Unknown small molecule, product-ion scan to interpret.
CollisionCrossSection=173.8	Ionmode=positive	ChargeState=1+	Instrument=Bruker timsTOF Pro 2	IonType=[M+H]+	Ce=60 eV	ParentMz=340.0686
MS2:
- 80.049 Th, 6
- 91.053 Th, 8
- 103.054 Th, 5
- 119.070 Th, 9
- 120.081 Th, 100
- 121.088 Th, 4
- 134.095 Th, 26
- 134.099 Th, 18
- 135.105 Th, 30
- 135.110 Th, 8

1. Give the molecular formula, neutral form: C15H17NO4S2
2. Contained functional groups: carboxylic acid; aniline nitrogen; sulfonamide; benzene ring; thiophene
3. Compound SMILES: Cc1ccc(C)c(N(C)S(=O)(=O)c2cc(C)c(C(=O)O)s2)c1
